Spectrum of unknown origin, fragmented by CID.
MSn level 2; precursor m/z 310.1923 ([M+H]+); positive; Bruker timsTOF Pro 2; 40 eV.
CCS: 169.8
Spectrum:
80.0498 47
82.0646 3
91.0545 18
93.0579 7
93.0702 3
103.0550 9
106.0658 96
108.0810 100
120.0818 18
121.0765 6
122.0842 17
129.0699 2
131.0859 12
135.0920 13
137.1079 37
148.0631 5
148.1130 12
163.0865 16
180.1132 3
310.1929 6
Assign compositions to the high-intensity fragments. 163.0865 C9H11N2O+, 137.1079 C8H13N2+, 122.0842 C7H10N2+, 120.0818 C8H10N+, 108.0810 C7H10N+, 106.0658 C7H8N+, 91.0545 C7H7+, 80.0498 C5H6N+. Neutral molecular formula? C19H23N3O. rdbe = 10. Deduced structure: CC(c1cccnc1)N(C)C(=O)NCC1(c2ccccc2)CC1.
